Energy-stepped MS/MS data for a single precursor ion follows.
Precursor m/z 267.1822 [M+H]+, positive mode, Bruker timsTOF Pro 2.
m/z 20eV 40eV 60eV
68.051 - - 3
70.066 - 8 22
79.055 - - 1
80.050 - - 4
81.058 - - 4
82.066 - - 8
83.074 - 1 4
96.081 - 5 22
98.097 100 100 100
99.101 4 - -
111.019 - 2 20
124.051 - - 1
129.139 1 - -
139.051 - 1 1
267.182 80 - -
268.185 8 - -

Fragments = 111.019 C4H3N2O2+; 98.097 C6H12N+; 96.081 C6H10N+; 70.066 C4H8N+
Formula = C13H22N4O2
Smiles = c1(C(=O)N(C)C2CCCN(C)C2)cc(OCC)[nH]n1
